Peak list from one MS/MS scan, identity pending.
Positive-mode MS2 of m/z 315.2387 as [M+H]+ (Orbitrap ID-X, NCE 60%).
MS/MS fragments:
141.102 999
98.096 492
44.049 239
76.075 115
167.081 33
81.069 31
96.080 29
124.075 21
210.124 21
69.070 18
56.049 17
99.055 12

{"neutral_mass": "314.2318", "precursor_ion": "C15H31N4O3+", "fragments": "167.081 C8H11N2O2+; 141.102 C7H13N2O+; 98.096 C6H12N+; 81.069 C6H9+; 76.075 C3H10NO+; 44.049 C2H6N+", "formula": "C15H30N4O3", "rdbe": "3", "groups": "methoxy; urea; piperidine", "smiles": "C(=O)(NCCOC)NCC1CCN(C(=O)NC(C)(C)C)CC1"}
